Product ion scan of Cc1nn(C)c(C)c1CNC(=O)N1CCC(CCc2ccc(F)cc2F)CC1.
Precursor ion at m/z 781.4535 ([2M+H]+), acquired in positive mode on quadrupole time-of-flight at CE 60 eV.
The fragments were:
207.0981:23[C13H13F2+] 166.0979:46[C8H12N3O+] 123.0921:20[C7H11N2+] 111.0909:100[C6H11N2+]
